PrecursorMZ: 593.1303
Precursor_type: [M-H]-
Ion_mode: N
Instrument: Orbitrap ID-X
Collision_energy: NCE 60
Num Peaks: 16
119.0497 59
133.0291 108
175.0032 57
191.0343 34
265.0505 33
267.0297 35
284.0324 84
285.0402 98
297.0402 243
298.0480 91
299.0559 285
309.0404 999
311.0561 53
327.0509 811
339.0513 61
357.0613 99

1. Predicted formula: C30H26O13
2. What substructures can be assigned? ester; phenol; alcohol; benzene ring
3. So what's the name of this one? Orientin-2''-O-p-trans-coumarate
4. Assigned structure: O=C(C=Cc1ccc(O)cc1)OC1C(c2c(O)cc(O)c3c(=O)cc(-c4ccc(O)c(O)c4)oc23)OC(CO)C(O)C1O
